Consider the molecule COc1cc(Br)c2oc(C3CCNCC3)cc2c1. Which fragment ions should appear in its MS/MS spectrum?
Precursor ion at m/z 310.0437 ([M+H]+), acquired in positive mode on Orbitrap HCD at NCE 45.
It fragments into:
# Peak m/z | Intensity [%]
310.045 | 7
214.971 | 100
186.976 | 7
96.081 | 24
95.073 | 10
84.081 | 25
82.065 | 42
56.050 | 15
